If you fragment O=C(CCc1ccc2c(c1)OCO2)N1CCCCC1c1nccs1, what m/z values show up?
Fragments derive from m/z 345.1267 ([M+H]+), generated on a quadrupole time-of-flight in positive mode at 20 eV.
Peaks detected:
84.081;371 C5H10N+
86.006;109 C3H4NS+
135.045;56 C8H7O2+
169.080;1000 C8H13N2S+
171.077;53
260.128;32 C15H18NO3+
345.127;503 C18H21N2O3S+
